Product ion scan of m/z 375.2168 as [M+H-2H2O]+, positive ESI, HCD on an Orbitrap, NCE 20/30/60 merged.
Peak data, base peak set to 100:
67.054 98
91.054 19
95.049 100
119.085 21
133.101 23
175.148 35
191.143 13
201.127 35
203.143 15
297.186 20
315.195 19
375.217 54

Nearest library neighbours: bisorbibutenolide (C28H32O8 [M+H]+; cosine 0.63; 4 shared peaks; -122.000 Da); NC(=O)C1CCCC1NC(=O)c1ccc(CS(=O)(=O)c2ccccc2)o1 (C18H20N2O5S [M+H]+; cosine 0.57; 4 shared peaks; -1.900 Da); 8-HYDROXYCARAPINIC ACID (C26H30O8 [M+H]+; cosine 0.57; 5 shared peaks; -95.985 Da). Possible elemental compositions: C22H34O7 (+0.5 ppm), C15H34N6O5S (-1.2 ppm), C20H34ClF3N2O (-1.3 ppm), C16H35N4O6P (+3.0 ppm); 37 CHNOPSFCl formulas within 5 ppm. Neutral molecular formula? C22H34O7. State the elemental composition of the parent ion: C22H31O5+. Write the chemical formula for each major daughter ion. 201.127 C14H17O+; 95.049 C6H7O+; 67.054 C5H7+. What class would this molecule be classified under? Lipids and lipid-like molecules > Prenol lipids. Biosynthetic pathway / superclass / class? Terpenoids > Diterpenoids > Labdane diterpenoids. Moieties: ester; ketone; alcohol. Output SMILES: C=CC1(C)CC(=O)C2(O)C(C)(O1)C(O)C(OC(C)=O)C1C(C)(C)CCC(O)C12C. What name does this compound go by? Isoforskolin. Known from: Excoecaria cochinchinensis.
